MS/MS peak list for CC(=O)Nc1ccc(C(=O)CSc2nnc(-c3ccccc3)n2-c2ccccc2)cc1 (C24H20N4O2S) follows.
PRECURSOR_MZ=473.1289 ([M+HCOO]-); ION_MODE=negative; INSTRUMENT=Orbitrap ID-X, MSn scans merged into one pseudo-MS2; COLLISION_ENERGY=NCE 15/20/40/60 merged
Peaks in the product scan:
57.975=96
147.069=8
160.040=7 = C9H6NO2-
174.056=5 = C10H8NO2-
175.064=14
220.088=21 = C14H10N3-
252.060=100 = C14H10N3S-
427.124=45 = C24H19N4O2S-
